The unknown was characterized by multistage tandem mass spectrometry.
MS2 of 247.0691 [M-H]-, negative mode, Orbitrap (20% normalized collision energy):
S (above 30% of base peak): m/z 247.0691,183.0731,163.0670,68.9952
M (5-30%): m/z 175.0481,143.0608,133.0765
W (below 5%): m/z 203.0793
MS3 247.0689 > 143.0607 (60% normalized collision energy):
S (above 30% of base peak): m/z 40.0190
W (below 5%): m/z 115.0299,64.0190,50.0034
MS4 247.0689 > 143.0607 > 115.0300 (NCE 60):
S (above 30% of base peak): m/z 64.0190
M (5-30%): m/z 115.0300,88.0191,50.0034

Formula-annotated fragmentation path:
C10H10F3N2O2- -(CH3F3O2)-> C9H7N2- -(C2H4)-> C7H3N2-
{"formula": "C10H11F3N2O2", "smiles": "CC(C(=O)O)n1nc(C(F)(F)F)c2c1CCC2"}
